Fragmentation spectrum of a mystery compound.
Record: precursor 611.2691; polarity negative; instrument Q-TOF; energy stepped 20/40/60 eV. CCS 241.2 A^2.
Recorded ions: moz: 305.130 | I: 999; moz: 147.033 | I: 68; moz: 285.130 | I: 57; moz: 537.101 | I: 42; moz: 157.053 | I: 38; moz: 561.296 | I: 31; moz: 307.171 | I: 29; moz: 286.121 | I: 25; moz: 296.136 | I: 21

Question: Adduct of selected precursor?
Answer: [2M-H]-
Question: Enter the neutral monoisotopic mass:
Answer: 306.1380
Question: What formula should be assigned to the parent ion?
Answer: C32H37F2N4O6-
Question: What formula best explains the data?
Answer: C16H19FN2O3
Question: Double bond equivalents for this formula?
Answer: 8
Question: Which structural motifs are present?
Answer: amide; phenol; benzene ring; aryl fluoride
Question: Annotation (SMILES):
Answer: CC(C)(C)c1cnc(CCC(=O)Nc2ccc(O)cc2F)o1
